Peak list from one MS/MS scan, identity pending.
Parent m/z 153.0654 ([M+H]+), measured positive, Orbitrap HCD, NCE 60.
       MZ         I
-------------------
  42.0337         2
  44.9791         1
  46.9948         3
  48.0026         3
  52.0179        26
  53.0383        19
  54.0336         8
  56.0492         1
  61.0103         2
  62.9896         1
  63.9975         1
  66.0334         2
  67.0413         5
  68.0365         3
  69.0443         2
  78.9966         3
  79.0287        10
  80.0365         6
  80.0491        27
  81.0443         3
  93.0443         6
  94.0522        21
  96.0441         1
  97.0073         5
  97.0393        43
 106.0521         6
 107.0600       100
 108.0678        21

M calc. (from [M+H]+): 153.0654 - 1.0073 = 152.0581 Da
Only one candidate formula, C7H8N2O2, falls inside +/-5 ppm (-3.0 ppm; RDBE 5).
Diagnostic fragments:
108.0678 C6H8N2+, loss of CHO2
107.0600 C6H7N2+, loss of formic acid (or H2O + CO) (CH2O2)
106.0521 C6H6N2+, loss of CH3O2
94.0522 C5H6N2+, loss of C2H3O2
93.0443 C5H5N2+, loss of acetic acid (C2H4O2)
80.0365 C4H4N2+, loss of C3H5O2
79.0287 C4H3N2+, loss of C3H6O2
Hit: 3-(Pyrazin-2-yl)propanoic acid, C7H8N2O2, O=C(O)CCc1cnccn1
